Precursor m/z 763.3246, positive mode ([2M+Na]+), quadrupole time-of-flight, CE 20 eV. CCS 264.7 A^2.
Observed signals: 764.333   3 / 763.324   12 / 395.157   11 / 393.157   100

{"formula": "C16H26N4O4S"}
